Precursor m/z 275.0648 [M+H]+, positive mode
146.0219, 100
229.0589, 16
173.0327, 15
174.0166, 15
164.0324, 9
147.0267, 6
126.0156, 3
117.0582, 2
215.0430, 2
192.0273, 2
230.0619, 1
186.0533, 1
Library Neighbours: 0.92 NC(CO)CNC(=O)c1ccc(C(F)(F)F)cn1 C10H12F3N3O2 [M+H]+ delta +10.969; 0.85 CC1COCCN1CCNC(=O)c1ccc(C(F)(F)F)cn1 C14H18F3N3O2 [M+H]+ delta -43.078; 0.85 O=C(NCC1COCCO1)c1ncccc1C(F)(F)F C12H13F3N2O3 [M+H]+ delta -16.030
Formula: C11H9F3N2O3
Groups: carboxylic acid; amide; pyridine; trifluoromethyl
Smiles: O=C(NC1(C(=O)O)CC1)c1ccc(C(F)(F)F)cn1
Instrument: Bruker timsTOF Pro 2
Collision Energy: 40 eV
Ccs: 156.3
